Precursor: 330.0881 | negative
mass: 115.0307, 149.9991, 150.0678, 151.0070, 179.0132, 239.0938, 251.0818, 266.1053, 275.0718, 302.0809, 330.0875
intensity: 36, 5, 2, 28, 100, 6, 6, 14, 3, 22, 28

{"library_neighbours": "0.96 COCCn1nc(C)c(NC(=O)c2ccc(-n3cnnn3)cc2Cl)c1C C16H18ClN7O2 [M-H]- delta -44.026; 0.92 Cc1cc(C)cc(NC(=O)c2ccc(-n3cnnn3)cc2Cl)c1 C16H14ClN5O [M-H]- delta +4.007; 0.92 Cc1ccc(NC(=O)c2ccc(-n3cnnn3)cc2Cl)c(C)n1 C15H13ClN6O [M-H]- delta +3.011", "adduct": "[M-H]-", "candidate_formulas": "C14H14ClN7O (+1.6 ppm), C9H19FN3O7P (+2.8 ppm), C17H12F3N3O (+6.4 ppm); 72 CHNOPSFCl formulas within 10 ppm", "formula": "C14H14ClN7O", "groups": "amide; benzene ring; pyrazole; aryl chloride", "smiles": "n1(C)nc(C)c(NC(=O)c2ccc(-n3cnnn3)cc2Cl)c1C", "name": "2-chloro-4-(1H-1,2,3,4-tetrazol-1-yl)-N-(1,3,5-trimethyl-1H-pyrazol-4-yl)benzamide", "instrument": "Bruker timsTOF Pro 2", "collision_energy": "20 eV", "ccs": "180.7"}
